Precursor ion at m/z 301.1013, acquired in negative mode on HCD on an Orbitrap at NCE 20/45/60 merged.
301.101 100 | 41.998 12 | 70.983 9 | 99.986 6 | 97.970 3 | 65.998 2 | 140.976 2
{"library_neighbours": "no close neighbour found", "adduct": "[M-H]-", "candidate_formulas": "C16H18N2O2S (-1.1 ppm), C11H19ClN6S (+1.8 ppm), C10H21Cl2FN4O (+3.1 ppm), C24H14 (-3.2 ppm), C12H21ClF2O4 (-3.5 ppm); 25 CHNOPSFCl formulas within 5 ppm", "formula": "C16H18N2O2S", "diagnostic_ions": "41.998 = cyanate", "smiles": "Cc1cccc(C2CCCN2C(=O)c2csc(=O)[nH]2)c1C"}
